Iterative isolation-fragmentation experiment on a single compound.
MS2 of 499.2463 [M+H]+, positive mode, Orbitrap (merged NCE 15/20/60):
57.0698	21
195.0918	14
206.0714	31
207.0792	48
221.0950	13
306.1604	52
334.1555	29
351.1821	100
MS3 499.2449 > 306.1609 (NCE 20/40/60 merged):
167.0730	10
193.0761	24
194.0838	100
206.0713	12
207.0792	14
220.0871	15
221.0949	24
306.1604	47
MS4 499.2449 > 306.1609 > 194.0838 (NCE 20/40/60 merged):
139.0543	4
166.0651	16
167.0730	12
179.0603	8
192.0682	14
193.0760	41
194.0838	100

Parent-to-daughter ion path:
C28H31N6O3+ -(C9H11N3O2)-> C19H20N3O+ -(C6H10NO)-> C13H10N2+
What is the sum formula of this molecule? C28H30N6O3
Which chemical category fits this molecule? 1,4-benzodiazepines
Predicted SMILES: CNc1cccc(NC(=O)NC2N=C(c3ccccn3)c3ccccc3N(CC(=O)C(C)(C)C)C2=O)c1
Assigned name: Sograzepide
